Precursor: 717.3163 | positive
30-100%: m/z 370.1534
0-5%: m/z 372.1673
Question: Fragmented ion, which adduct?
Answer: [2M+Na]+
Question: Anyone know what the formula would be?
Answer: C21H21N3O2
Question: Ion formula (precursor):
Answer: C42H42N6NaO4+
Question: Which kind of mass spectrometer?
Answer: Bruker timsTOF Pro 2
Question: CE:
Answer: 40 eV
Question: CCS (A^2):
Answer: 264.8
